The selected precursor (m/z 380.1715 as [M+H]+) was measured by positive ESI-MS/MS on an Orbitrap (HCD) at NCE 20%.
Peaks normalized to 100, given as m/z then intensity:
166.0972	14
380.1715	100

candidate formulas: C20H21N5O3 (-0.6 ppm), C13H26F4N3O3P (-1.5 ppm), C15H22ClN9O (+1.7 ppm); 37 CHNOPSFCl formulas within 5 ppm
formula: C20H21N5O3
fragments: 166.0972 C8H12N3O+
smiles: O=C(Cn1nc2n(c1=O)CCCCC2)Nc1cnccc1Oc1ccccc1
